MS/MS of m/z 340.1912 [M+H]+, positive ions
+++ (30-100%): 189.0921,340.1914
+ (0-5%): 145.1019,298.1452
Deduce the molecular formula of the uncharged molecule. C21H25NO3
Annotate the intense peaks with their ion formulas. 189.0921 C12H13O2+
How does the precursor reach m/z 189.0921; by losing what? C9H13NO
Identify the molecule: N-[2-hydroxy-5-(propan-2-yl)phenyl]-3-(oxan-3-yl)benzamide
SMILES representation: CC(C)c1ccc(O)c(NC(=O)c2cccc(C3CCCOC3)c2)c1
Instrument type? Bruker timsTOF Pro 2
Collision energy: 20 eV
Collision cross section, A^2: 189.9
